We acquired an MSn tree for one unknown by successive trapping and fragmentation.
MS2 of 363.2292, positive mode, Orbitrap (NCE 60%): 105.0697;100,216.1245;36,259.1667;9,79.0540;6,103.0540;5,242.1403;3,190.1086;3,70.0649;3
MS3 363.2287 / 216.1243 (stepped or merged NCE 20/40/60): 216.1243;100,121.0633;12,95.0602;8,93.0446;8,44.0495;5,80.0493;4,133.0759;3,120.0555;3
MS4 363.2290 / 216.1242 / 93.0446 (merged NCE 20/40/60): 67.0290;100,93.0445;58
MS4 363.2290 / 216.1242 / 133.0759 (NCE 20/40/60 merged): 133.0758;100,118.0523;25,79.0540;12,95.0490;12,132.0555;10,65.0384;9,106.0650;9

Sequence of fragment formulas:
C21H27N6+, minus C10H13N gives C11H14N5+, minus C6H9N3 gives C5H5N2+
C21H27N6+, minus C10H13N gives C11H14N5+, minus C3H5N3 gives C8H9N2+
Question: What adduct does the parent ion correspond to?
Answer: [M+H]+
Question: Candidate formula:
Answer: C21H26N6
Question: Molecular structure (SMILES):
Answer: Cc1cc(C)n(-c2cc(N3CCN(C(C)c4ccccc4)CC3)ncn2)n1
